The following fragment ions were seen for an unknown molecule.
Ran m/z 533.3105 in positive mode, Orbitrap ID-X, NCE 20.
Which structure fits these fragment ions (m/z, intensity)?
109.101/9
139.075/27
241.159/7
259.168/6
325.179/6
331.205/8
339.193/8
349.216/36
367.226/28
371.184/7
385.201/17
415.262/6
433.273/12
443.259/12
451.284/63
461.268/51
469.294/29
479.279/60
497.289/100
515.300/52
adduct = [M+H]+
formula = C30H44O8
class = Lipids and lipid-like molecules > Prenol lipids
smiles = CC(CC(=O)CC(C)C1CC(=O)C2(C)C3=C(C(=O)C(O)C12C)C1(C)CCC(O)C(C)(C)C1CC3O)C(=O)O
name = Ganoderic Acid G
